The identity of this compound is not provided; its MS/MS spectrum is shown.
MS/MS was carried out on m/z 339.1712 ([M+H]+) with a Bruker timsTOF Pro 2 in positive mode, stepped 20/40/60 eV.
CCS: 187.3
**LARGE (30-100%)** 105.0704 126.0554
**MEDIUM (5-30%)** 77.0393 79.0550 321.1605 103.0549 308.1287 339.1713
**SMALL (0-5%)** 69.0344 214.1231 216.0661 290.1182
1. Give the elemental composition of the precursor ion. C20H23N2O3+
2. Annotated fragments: 126.0554 C6H8NO2+, 105.0704 C8H9+, 77.0393 C6H5+
3. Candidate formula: C20H22N2O3
4. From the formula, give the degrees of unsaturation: 11
5. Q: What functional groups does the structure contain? amide, benzene ring
6. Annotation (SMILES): CNC(=O)C1(C(=O)Nc2cccc(OCc3cccc(C)c3)c2)CC1
